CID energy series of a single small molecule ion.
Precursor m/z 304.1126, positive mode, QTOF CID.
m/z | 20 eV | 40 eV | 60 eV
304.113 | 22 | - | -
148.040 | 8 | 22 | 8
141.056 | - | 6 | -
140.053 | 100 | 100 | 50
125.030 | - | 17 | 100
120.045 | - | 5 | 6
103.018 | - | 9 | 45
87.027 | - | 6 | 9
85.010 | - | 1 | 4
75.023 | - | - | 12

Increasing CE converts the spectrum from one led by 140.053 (C7H10NS+) to one led by 125.030 (C6H7NS+).
Adduct: [M+H]+
Formula: C15H17N3O2S
Smiles: N(C(=O)c1ccc(C(N)=O)cc1)C(C)c1nc(CC)cs1
Name: N1-[1-(4-ethyl-1,3-thiazol-2-yl)ethyl]benzene-1,4-dicarboxamide
